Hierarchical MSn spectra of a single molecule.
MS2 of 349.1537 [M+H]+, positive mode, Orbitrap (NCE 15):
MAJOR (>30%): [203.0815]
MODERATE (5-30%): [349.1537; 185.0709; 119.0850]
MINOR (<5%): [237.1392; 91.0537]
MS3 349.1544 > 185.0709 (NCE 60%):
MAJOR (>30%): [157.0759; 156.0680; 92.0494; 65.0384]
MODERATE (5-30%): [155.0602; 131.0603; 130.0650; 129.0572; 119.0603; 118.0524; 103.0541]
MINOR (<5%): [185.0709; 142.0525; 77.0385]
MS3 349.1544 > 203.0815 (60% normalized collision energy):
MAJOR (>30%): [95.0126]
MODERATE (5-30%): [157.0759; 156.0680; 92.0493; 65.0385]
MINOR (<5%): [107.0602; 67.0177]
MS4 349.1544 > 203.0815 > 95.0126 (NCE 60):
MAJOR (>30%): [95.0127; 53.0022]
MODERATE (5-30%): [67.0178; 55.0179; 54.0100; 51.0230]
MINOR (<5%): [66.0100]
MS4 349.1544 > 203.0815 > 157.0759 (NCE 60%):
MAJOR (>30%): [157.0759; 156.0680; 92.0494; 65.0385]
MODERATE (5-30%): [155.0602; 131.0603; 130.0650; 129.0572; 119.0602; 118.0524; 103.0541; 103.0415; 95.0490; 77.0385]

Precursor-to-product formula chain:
C21H21N2O3+ -(C10H12O2)-> C11H9N2O+
C21H21N2O3+ -(C10H10O)-> C11H11N2O2+ -(C6H8N2)-> C5H3O2+
C21H21N2O3+ -(C10H10O)-> C11H11N2O2+ -(CH2O2)-> C10H9N2+
Which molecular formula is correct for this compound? C21H20N2O3. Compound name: N-{2-[(2-phenylbutanoyl)amino]phenyl}-2-furamide. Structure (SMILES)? CCC(C(=O)Nc1ccccc1NC(=O)c1ccco1)c1ccccc1.
